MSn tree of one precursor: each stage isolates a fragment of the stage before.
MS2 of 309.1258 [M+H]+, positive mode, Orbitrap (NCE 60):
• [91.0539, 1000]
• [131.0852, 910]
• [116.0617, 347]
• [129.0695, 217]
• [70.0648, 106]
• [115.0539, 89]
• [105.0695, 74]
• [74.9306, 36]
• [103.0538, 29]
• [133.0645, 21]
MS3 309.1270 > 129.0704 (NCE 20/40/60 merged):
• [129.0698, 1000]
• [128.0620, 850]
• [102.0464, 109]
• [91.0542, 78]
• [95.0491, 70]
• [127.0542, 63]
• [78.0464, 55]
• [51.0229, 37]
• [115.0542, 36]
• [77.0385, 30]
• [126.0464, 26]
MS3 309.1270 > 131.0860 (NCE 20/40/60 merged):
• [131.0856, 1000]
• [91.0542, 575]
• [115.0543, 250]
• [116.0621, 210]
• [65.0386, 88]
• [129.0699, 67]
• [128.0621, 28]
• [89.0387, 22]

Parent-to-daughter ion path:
C15H21N2O3S+ -(C5H12N2O3S)-> C10H9+
C15H21N2O3S+ -(C5H10N2O3S)-> C10H11+
Question: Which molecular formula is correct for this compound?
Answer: C15H20N2O3S
Question: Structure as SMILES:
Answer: Cc1cccc(C2(C(=O)N3CCC(S(N)(=O)=O)C3)CC2)c1
